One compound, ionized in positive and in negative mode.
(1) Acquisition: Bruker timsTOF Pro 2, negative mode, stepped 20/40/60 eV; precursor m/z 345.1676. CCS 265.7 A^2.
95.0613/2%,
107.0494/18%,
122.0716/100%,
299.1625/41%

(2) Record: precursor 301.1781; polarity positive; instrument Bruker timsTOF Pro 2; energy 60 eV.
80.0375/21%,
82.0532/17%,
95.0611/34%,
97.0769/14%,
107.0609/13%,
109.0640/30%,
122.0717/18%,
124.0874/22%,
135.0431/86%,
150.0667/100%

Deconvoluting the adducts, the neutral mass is 300.1694 from 345.1676 as [M+HCOO]-, 300.1708 from 301.1781 as [M+H]+.
1. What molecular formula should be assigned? C15H20N6O
2. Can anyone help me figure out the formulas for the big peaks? from the [M+HCOO]- precursor, 299.1625 C15H19N6O-; 122.0716 C6H8N3-
3. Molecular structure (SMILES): CCc1ncc(NC(=O)Nc2cnn(C3CCCC3)c2)cn1
